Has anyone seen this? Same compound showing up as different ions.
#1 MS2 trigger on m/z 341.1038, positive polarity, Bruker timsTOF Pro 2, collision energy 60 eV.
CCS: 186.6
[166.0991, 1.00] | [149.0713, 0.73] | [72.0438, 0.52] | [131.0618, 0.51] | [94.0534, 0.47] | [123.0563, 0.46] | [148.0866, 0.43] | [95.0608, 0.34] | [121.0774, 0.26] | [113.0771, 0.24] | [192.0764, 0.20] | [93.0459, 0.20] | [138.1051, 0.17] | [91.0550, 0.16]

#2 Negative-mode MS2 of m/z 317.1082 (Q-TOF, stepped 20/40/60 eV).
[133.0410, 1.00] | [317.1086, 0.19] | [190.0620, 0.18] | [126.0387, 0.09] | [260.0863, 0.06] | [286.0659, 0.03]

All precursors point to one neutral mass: 318.1146 from 341.1038 as [M+Na]+, 318.1155 from 317.1082 as [M-H]-.
Q: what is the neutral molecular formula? C15H18N4O2S. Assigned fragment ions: from the [M-H]- precursor, 260.0863 C13H14N3OS-, 190.0620 C9H8N3O2-, 133.0410 C7H5N2O-, 126.0387 C6H8NS-. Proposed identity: N-{3-[(methylcarbamoyl)amino]phenyl}-2-propyl-1,3-thiazole-5-carboxamide. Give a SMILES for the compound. CCCc1ncc(C(=O)Nc2cccc(NC(=O)NC)c2)s1.
